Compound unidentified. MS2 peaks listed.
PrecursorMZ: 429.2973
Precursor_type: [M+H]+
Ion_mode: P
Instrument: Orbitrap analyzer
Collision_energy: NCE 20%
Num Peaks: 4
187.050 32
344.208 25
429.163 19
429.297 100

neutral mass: 428.2900
precursor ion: C23H37N6O2+
fragments: 344.208 C18H26N5O2+
neutral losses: C5H11N (piperidine) to 344.208
formula: C23H36N6O2
rdbe: 9
smiles: C1(C)CN(C2CCCCC2)c2nc3c(c(=O)n(CCN4CCCCC4)c(=O)n3C)n2C1
